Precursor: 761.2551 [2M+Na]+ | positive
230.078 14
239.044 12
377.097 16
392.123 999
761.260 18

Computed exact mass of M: 369.1325. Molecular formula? C19H19N3O5. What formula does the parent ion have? C38H38N6NaO10+. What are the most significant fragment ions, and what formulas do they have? 392.123 C19H19N3NaO5+. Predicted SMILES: c1(OC)ccc(OC)c(NC(=O)CCn2[nH]c(=O)c3ccccc3c2=O)c1. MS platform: Bruker timsTOF Pro 2. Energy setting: stepped 20/40/60 eV. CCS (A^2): 252.7.
